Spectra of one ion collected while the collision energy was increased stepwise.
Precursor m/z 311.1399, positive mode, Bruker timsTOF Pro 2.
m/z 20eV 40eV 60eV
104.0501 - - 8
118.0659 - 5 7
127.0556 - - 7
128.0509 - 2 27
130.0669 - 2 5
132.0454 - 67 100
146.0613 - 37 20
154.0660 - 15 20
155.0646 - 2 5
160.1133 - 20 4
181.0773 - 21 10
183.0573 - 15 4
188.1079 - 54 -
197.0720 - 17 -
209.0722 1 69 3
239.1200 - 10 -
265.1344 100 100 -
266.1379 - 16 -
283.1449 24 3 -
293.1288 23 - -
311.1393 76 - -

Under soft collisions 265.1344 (C17H17N2O+) leads; under hard collisions 132.0454 (C8H6NO+) leads.
1. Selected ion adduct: [M+H]+
2. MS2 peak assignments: 293.1288 C18H17N2O2+, 283.1449 C17H19N2O2+, 265.1344 C17H17N2O+, 209.0722 C13H9N2O+, 197.0720 C12H9N2O+, 188.1079 C12H14NO+, 183.0573 C11H7N2O+, 181.0773 C12H9N2+
3. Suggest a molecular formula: C18H18N2O3
4. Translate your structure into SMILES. O=C(O)c1cc(C(=O)N2CCCCCc3ccccc32)ccn1
